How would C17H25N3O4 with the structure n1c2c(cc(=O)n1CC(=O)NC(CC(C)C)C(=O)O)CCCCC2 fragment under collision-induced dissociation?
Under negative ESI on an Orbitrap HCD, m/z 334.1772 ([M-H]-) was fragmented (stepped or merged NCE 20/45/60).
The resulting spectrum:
41.998:9[CNO-] 82.065:5[C5H8N-] 130.086:100[C6H12NO2-] 139.087:7 141.102:16 156.065:5[C7H10NO3-] 163.086:24[C9H11N2O-] 334.176:90[C17H24N3O4-]
